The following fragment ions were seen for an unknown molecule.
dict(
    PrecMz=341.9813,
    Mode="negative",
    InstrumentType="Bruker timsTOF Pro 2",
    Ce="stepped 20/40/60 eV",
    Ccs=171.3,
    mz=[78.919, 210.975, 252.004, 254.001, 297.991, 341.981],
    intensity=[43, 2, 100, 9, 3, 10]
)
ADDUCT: [M-H]-
NEUTRAL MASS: 342.9878
FRAGMENTS: 252.004 C11H11BrNO-; 78.919 Br-
FORMULA: C13H14BrNO3S
SMILES: Cc1c(Br)cccc1C(=O)NC1(C(=O)O)CCSC1
